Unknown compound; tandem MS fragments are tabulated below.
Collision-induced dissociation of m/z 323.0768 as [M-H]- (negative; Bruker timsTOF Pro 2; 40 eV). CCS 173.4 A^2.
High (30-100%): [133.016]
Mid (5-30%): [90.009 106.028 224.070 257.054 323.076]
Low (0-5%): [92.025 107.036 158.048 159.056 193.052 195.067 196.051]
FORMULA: C14H11F3N4O2
SMILES: N#Cc1cnn(C(=O)c2ccc(COCC(F)(F)F)cc2)c1N
